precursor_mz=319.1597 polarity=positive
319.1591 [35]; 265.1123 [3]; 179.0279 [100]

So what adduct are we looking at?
[M+H]+
Proposed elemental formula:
C16H22N4OS
Assign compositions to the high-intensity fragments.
179.0279 C8H7N2OS+
What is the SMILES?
Cc1nn(C)c2sc(C(=O)N3CCN(CC4CC4)CC3)cc12
Instrument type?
Bruker timsTOF Pro 2
CE:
20 eV
CCS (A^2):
179.9
